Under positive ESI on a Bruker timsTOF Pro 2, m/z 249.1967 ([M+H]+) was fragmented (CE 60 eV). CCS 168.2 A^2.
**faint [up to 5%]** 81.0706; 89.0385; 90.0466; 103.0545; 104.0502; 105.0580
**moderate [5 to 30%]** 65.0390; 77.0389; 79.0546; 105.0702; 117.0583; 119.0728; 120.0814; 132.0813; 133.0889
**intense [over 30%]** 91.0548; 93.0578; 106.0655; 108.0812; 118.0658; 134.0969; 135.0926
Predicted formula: C15H24N2O
Functional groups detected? amide; aniline nitrogen; benzene ring
Connectivity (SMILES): CC(C)CCC(=O)NCc1cccc(N(C)C)c1
Compound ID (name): N-{[3-(dimethylamino)phenyl]methyl}-4-methylpentanamide
